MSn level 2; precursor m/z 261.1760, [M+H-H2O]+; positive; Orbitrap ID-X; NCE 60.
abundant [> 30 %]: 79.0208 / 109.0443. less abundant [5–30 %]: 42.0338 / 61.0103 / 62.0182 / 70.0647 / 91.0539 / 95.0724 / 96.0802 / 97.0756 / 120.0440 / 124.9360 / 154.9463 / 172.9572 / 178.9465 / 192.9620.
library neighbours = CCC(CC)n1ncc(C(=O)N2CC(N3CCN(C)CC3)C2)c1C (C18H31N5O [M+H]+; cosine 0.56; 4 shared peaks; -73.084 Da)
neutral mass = 278.1794
formula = C16H23FN2O
precursor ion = C16H22FN2+
diagnostic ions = 109.0443 = fluorobenzyl, 91.0539 = benzyl/tropylium
groups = alcohol, tertiary amine, benzene ring, piperazine, aryl fluoride
smiles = OC(CN1CCN(Cc2ccccc2F)CC1)C1CC1
